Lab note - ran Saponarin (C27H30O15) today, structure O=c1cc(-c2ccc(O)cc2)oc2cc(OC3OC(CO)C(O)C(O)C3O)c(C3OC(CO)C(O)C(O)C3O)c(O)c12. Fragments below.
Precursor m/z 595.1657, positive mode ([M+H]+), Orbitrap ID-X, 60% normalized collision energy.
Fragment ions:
mz,intensity
283.060,999
313.071,528
309.076,322
323.091,193
337.070,124
349.070,116
295.060,115
281.081,100
267.065,78
361.070,78
271.060,66
284.068,60
333.076,54
379.081,38
305.081,34
121.028,34
85.028,32
321.075,31
270.053,31
165.019,31
